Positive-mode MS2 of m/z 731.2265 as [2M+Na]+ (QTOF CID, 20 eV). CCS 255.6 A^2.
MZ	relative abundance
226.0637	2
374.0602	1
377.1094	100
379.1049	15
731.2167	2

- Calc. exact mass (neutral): 354.1184
- Composition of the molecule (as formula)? C15H22N4O2S2
- Which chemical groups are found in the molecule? sulfonamide, imidazole, thiazole
- Best-matching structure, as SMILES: c12sc(C)nc1CCCC2N(C)S(=O)(=O)c1c[nH]c(C(C)C)n1
